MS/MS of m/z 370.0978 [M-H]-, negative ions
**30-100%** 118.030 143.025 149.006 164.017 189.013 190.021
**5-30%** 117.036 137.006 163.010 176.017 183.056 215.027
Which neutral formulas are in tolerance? C17H17N5O3S (-0.4 ppm), C13H21F3N3O2PS (+1.8 ppm), C9H21F3N3O7P (-5.0 ppm), C9H19Cl2F4N7 (+9.6 ppm); 113 CHNOPSFCl formulas within 10 ppm
Empirical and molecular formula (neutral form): C17H17N5O3S
Looking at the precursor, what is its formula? C17H16N5O3S-
Suggested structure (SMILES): c1ccc(O)cc1-c1csc(NC(=O)c2cn(CC3(C)COC3)nn2)n1
MS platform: Bruker timsTOF Pro 2
CE: 60 eV
Collision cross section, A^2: 201.4
